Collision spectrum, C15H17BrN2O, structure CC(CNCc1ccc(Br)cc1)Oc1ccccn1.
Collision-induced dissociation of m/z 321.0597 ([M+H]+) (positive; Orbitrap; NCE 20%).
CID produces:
Intense at m/z 226.023.
Moderate at m/z 168.965; 196.996.
